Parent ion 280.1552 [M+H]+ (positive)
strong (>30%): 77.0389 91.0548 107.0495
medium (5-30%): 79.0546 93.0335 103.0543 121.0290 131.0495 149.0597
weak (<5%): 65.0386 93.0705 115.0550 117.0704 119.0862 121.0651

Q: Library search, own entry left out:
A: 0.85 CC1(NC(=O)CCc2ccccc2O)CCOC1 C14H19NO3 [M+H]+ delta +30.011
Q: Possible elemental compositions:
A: C12H22FNO5 (-1.0 ppm), C8H18F5N5 (-1.1 ppm), C16H17N5 (-1.7 ppm), C15H21NO4 (+3.1 ppm), C8H18FN7O3 (+8.6 ppm); 15 CHNOPSFCl formulas within 10 ppm
Q: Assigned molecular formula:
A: C15H21NO4
Q: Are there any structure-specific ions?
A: 91.0548 = benzyl/tropylium, 77.0389 = phenyl
Q: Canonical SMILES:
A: COC(=O)CNC(=O)CCOc1ccc(C(C)C)cc1
Q: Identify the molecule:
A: methyl 2-{3-[4-(propan-2-yl)phenoxy]propanamido}acetate
Q: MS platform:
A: Bruker timsTOF Pro 2
Q: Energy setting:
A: 60 eV
Q: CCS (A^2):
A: 174.6
